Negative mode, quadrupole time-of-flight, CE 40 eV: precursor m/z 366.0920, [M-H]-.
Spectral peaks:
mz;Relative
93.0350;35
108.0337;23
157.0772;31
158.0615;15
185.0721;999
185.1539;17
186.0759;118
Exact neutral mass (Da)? 367.0991
Product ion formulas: 185.0721 C11H9N2O-, 157.0772 C10H9N2-, 93.0350 C6H5O-
Which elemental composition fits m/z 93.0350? C6H5O-
What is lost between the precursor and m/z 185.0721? C8H7NO2S
Identify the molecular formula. C19H17N3O3S
Rings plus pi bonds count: 13
Suggested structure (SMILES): c1ccnc(Oc2ccccc2)c1NC(=O)CCNC(=O)c1cccs1
